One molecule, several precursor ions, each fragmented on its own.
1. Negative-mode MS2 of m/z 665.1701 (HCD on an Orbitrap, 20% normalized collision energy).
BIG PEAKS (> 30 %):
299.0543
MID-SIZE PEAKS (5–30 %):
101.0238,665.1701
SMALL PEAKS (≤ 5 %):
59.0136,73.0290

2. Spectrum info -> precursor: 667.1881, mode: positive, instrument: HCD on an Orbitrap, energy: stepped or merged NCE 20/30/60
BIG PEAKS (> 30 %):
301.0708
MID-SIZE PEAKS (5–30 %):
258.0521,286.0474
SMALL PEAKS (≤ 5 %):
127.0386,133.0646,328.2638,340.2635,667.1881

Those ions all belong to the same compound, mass 666.1774 from 665.1701 as [M-H]-, 666.1808 from 667.1881 as [M+H]+.
FORMULA	C30H34O17
FRAGMENTS	from the [M+H]+ precursor, 301.0708 C16H13O6+; 286.0474 C15H10O6+; 258.0521 C14H10O5+
NP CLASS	Shikimates and Phenylpropanoids > Flavonoids
SMILES	COc1ccc(-c2cc(=O)c3c(O)cc(OC4OC(CO)C(O)C(O)C4OC4OC(COC(C)=O)C(O)C(O)C4O)c(O)c3o2)cc1
NAME	7-[2-O-(6-O-Acetyl-beta-D-allopyranosyl)-beta-D-glucopyranosyloxy]-5,8-dihydroxy-4'-methoxyflavone
